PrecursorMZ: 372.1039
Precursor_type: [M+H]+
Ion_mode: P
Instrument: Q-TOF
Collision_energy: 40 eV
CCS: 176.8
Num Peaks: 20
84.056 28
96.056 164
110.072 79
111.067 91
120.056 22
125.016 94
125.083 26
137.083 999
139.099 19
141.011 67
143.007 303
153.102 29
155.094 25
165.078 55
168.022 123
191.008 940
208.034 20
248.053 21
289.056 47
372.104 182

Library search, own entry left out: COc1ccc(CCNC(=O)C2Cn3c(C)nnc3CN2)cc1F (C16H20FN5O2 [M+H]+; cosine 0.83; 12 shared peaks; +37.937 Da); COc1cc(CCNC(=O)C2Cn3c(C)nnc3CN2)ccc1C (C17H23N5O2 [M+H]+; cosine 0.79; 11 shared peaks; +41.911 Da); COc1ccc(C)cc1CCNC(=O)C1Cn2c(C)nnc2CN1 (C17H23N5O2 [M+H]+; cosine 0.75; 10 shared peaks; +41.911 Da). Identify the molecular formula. C15H16ClF2N5O2. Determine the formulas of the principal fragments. 289.056 C12H12ClF2N2O2+, 191.008 C8H6ClF2O+, 141.011 C7H6ClO+. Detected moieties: amide; secondary amine; benzene ring; aryl chloride. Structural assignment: C(=O)(NCc1c(Cl)cccc1OC(F)F)C1Cn2c(C)nnc2CN1.
